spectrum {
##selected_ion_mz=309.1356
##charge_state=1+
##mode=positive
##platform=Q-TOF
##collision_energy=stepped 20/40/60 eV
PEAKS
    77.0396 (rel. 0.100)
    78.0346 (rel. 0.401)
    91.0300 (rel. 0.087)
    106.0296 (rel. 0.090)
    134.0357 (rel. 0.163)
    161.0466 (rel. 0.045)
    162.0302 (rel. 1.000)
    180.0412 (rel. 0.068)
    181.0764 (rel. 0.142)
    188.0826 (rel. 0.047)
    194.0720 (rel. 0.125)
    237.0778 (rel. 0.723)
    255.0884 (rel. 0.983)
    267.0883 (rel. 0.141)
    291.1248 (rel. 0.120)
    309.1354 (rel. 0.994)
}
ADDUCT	[M+H]+
FRAGMENTS	291.1248 C17H15N4O+, 267.0883 C14H11N4O2+, 255.0884 C13H11N4O2+, 237.0778 C13H9N4O+, 162.0302 C7H4N3O2+, 134.0357 C6H4N3O+, 78.0346 C5H4N+, 77.0396 C6H5+
DIAGNOSTIC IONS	77.0396 = phenyl
FORMULA	C17H16N4O2
GROUPS	amide, benzene ring, pyridine
SMILES	O=C(c1cccn2c(=O)[nH]nc12)N(CC1CC1)c1ccccc1
